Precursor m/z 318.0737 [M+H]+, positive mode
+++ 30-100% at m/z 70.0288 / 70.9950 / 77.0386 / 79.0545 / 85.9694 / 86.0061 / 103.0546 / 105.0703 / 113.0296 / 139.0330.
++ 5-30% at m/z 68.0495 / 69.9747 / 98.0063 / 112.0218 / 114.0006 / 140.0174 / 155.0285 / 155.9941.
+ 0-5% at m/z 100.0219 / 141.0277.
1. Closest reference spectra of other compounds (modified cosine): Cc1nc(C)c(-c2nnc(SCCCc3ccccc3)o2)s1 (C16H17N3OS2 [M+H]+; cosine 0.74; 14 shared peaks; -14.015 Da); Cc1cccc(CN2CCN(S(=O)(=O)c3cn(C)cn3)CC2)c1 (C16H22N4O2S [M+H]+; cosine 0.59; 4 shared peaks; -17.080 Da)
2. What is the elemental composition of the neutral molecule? C15H15N3OS2
3. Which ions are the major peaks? 105.0703 C8H9+; 85.9694 C2NOS+; 77.0386 C6H5+
4. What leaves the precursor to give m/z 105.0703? C7H7N3OS2
5. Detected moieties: thioether; benzene ring; thiazole
6. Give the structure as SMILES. Cc1nc(C)c(-c2nnc(SCCc3ccccc3)o2)s1
7. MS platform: Bruker timsTOF Pro 2
8. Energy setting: 60 eV
9. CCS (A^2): 178.2
